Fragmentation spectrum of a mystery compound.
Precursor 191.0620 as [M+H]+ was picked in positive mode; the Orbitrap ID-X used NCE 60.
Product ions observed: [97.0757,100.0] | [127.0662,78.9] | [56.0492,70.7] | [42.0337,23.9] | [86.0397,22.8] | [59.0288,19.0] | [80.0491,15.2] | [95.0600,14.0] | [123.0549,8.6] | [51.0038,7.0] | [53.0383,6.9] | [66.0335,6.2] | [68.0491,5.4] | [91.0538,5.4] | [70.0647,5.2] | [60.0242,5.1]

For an [M+H]+ ion, the uncharged species has mass 191.0620 - 1.0073 = 190.0547 Da.
Against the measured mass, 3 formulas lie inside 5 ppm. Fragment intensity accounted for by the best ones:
C12H11Cl -1.1 ppm, 3%
C10H7FN2O +2.5 ppm, 73%
C7H8F2N2O2 -3.5 ppm, 100%
Anyone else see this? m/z 97.0757 fits C5H9N2+ from C7H8F2N2O2 but nothing from C10H7FN2O.
Taking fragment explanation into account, C7H8F2N2O2 ranks highest (-3.5 ppm; RDBE 4).
Fragment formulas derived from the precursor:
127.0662 C6H8FN2+, loss of CHFO2
123.0549 C6H7N2O+, loss of CH2F2O
97.0757 C5H9N2+, loss of C2F2O2
95.0600 C5H7N2+, loss of C2H2F2O2
80.0491 C5H6N+, loss of C2H3F2NO2
51.0038 CHF2+, loss of C6H8N2O2
Give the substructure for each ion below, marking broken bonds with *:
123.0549 *C(=O)c1c(C)nn(C)c1*
97.0757 *c1c(C)nn(C)c1*
95.0600 *c1c(C)nn(C)c1*
Assigned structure Cc1nn(C)c(C(F)F)c1C(=O)O; molecular formula C7H8F2N2O2.
